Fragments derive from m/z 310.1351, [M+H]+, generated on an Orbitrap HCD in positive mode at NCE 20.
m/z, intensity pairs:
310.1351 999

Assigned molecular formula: C18H16FN3O. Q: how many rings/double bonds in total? 12.
